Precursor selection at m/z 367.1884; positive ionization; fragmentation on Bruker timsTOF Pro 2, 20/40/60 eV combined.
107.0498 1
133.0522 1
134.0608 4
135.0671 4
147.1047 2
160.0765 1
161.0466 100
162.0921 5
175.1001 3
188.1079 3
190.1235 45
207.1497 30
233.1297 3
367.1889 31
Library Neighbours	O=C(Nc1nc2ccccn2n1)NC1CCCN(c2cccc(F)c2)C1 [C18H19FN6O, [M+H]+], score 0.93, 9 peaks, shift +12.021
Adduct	[M+H]+
Formula	C19H22N6O2
Fragments	207.1497 C12H19N2O+, 190.1235 C12H16NO+, 162.0921 C10H12NO+, 161.0466 C7H5N4O+, 135.0671 C6H7N4+
Smiles	COc1cccc(N2CCCC(NC(=O)Nc3nc4ccccn4n3)C2)c1
